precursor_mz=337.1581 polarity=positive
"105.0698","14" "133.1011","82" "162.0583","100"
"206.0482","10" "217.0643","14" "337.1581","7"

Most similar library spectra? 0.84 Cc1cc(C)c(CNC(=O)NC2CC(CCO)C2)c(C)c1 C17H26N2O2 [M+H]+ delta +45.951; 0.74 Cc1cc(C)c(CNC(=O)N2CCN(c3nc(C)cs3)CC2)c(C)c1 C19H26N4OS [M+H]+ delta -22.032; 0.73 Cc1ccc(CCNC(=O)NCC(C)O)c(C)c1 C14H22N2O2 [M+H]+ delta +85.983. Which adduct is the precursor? [M+H]+. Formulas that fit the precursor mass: C17H24N2O3S (+0.2 ppm), C17H22ClFN4 (-2.6 ppm), C10H18F6N6 (+3.3 ppm); 24 CHNOPSFCl formulas within 5 ppm. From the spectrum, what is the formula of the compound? C17H24N2O3S. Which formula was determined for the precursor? C17H25N2O3S+. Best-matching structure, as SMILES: CC(C)c1ccccc1CNC(=O)N1CC2CCS(=O)(=O)C2C1. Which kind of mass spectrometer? Orbitrap ID-X. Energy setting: NCE 20.
